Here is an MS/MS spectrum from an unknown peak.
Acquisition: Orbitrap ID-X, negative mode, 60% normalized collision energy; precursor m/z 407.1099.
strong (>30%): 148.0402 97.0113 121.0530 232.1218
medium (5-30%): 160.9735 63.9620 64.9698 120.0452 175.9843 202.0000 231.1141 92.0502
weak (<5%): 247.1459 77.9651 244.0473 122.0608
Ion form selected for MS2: [M-H]-. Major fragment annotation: 148.0402 C8H6NO2-; 121.0530 C7H7NO-; 97.0113 C5H5S-. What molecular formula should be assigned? C19H24N2O4S2. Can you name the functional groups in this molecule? amide, methoxy, sulfonamide, benzene ring, piperidine, thiophene. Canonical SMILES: COc1ccc(NC(=O)C2CCCN(S(=O)(=O)c3ccc(C)s3)C2)cc1C.
